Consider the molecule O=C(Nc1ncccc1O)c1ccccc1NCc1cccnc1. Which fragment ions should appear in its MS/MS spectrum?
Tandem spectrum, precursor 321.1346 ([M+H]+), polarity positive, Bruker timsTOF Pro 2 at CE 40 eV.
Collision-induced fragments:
| peak_mz | int | Ion |
| ---: | ---: | ---: |
| 92.0500 | 18 | C6H6N+ |
| 111.0560 | 7 | C5H7N2O+ |
| 132.0451 | 28 | C8H6NO+ |
| 166.0661 | 12 | C12H8N+ |
| 182.0848 | 9 | C12H10N2+ |
| 183.0924 | 17 | C12H11N2+ |
| 211.0873 | 100 | C13H11N2O+ |
CCS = 169.2
